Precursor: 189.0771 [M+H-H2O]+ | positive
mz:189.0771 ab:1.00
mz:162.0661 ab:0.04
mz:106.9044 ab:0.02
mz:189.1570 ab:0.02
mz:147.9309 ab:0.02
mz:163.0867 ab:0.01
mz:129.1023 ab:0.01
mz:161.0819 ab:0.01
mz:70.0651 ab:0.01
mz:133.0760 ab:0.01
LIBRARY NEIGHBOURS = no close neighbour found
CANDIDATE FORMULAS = C9H10N4O2 (+0.1 ppm), C9H18OS2 (+2.3 ppm)
FORMULA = C9H10N4O2
SMILES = Cc1nn(C)c(-n2cccn2)c1C(=O)O
INSTRUMENT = Orbitrap ID-X
COLLISION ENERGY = NCE 20
